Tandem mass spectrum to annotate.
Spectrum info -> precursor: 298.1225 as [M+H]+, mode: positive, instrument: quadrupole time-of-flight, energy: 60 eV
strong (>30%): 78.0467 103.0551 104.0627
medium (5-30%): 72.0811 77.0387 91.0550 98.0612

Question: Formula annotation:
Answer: C13H19N3O3S
Question: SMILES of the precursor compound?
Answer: NS(=O)(=O)Cc1ccc(CNC(=O)N2CCCC2)cc1
